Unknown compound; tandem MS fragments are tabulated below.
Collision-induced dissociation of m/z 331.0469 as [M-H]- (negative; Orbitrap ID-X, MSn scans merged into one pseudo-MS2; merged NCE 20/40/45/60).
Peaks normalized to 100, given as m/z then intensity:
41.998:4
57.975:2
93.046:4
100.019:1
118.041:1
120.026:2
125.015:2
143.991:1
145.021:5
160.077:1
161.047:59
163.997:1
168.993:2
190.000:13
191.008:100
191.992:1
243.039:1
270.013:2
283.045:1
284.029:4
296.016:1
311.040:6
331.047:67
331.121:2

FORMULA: C15H10F2N4OS
SMILES: Cc1cncc(C(=O)Nc2nc(-c3ccc(F)cc3F)cs2)n1
